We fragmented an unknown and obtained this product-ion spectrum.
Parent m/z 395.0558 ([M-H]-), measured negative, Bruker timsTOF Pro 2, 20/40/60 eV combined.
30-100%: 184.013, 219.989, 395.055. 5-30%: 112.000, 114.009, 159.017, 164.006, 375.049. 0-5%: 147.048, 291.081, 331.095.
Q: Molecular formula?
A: C14H16ClF3N4O2S
Q: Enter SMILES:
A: O=S(=O)(CCC1CCC1)NCc1nnc2c(Cl)cc(C(F)(F)F)cn12
